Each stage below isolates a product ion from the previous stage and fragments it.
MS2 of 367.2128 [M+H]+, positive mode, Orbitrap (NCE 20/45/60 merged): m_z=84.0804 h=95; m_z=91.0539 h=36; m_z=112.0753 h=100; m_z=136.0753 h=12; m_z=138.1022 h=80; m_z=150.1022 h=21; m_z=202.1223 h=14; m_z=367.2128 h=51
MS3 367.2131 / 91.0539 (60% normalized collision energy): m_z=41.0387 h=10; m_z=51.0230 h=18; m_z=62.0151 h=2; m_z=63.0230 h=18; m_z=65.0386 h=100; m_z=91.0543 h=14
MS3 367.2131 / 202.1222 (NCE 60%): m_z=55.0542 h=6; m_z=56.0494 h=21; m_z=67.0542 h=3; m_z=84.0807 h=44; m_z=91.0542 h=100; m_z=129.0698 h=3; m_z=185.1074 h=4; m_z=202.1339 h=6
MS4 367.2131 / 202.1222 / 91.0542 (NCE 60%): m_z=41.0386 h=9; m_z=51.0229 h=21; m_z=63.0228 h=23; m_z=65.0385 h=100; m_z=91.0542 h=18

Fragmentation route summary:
C21H27N4O2+, minus C14H20N4O2 gives C7H7+
C21H27N4O2+, minus C8H11N3O gives C13H16NO+, minus C6H9NO gives C7H7+
- Formula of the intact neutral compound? C21H26N4O2
- SMILES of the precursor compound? Cn1nc2c(c1NC(=O)C1CCCN(C(=O)Cc3ccccc3)C1)CCC2
